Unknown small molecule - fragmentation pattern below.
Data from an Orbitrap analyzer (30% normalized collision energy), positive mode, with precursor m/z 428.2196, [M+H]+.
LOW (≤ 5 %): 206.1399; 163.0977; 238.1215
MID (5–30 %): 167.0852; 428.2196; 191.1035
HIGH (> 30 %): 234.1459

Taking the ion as [M+H]+, the neutral mass is 428.2196 - 1.0073 = 427.2123 Da.
Within 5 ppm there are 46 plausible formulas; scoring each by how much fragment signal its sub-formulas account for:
C24H25N7O +0.6 ppm, 100%
C21H26FN7O2 -2.1 ppm, 100%
C16H29N9O3S +2.1 ppm, 100%
C19H25F4N7 +3.7 ppm, 100%
C23H29N3O5 +3.8 ppm, 96%
Both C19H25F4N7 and C24H25N7O rationalize the MS/MS pattern to the same extent, and the correct formula is C24H25N7O (+0.6 ppm, RDBE 16).
Annotated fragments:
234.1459 C10H16N7+, loss of C14H10O
191.1035 C8H11N6+, loss of C16H15NO
167.0852 C13H11+, loss of C11H15N7O
Each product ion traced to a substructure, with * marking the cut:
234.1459 *N1CCN(c2ncnc3c2nnn3CC)CC1
167.0852 *Cc1ccc(-c2ccccc2)cc1
We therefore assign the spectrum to CCn1nnc2c(N3CCN(C(=O)Cc4ccc(-c5ccccc5)cc4)CC3)ncnc21, a compound of formula C24H25N7O.
